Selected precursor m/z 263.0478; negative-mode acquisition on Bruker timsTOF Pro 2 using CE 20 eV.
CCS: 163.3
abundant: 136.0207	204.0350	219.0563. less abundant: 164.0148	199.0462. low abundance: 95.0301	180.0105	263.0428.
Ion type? [M-H]-
What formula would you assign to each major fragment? 204.0350 C10H5FN2O2-, 180.0105 C8H3FNO3-, 164.0148 C8H3FNO2-, 136.0207 C7H3FNO-, 95.0301 C6H4F-
Calculated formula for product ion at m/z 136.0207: C7H3FNO-
If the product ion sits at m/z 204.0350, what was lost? C2H3O2
State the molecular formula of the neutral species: C12H9FN2O4
What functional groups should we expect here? carboxylic acid, amide, benzene ring, aryl fluoride
Write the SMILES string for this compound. Cc1cc(C(=O)Nc2ccc(F)c(C(=O)O)c2)on1
